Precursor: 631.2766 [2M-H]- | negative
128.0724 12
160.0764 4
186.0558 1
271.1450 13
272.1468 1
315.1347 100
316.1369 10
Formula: C17H20N2O4
Precursor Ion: C34H39N4O8-
Fragments: 315.1347 C17H19N2O4-; 271.1450 C16H19N2O2-; 160.0764 C10H10NO-; 128.0724 C6H10NO2-
Smiles: O=C(O)C1CCCN(C(=O)CN2C(=O)CCc3ccccc32)C1
Instrument: Bruker timsTOF Pro 2
Collision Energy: 20/40/60 eV combined
Ccs: 237.6
